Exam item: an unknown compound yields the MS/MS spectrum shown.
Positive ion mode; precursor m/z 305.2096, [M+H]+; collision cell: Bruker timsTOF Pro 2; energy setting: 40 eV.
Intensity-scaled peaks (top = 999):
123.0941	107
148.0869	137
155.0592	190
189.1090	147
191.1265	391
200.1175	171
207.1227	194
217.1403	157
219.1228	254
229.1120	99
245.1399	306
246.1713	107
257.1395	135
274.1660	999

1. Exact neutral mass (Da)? 304.2012
2. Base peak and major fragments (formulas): 274.1660 C14H20N5O+; 207.1227 C10H15N4O+; 148.0869 C8H10N3+
3. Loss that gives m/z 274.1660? CH5N
4. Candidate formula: C15H24N6O
5. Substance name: N-{1-[2-(diethylamino)ethyl]-1H-pyrazol-4-yl}-2-(4-methyl-1H-pyrazol-1-yl)acetamide
6. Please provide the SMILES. CCN(CC)CCn1cc(NC(=O)Cn2cc(C)cn2)cn1
